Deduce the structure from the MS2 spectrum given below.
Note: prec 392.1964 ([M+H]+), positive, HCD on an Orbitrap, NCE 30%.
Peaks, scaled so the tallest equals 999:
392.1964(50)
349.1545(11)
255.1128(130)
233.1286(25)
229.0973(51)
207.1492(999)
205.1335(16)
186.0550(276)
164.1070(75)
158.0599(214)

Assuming [M+H]+, subtracting the adduct gives 392.1964 - 1.0073 = 391.1891 Da for the neutral.
Searched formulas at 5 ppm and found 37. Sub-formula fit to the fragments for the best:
C18H26ClN7O +1.0 ppm, 85%
C23H25N3O3 -1.2 ppm, 100%
C17H26N7O2P +1.4 ppm, 100%
C16H22FN9O2 +2.7 ppm, 99%
C20H26FN3O4 -4.1 ppm, 99%
Tied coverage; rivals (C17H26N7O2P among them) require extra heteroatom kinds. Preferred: C23H25N3O3, -1.2 ppm, RDBE 13.
Major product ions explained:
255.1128 C15H15N2O2+, loss of C8H11NO
229.0973 C13H13N2O2+, loss of C10H13NO
207.1492 C12H19N2O+, loss of C11H7NO2
186.0550 C11H8NO2+, loss of C12H18N2O
164.1070 C10H14NO+, loss of C13H12N2O2
158.0599 C10H8NO+, loss of C13H18N2O2
Fragment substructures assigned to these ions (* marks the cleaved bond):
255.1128 *CCN(CC*)C(=O)Cc1cc2ccccc2c(=O)[nH]1
207.1492 *N1CCN(c2ccccc2OCC)CC1
186.0550 *C(=O)Cc1cc2ccccc2c(=O)[nH]1
158.0599 *Cc1cc2ccccc2c(=O)[nH]1
Annotation: C(=O)(Cc1cc2ccccc2c(=O)[nH]1)N1CCN(c2ccccc2OCC)CC1, C23H25N3O3
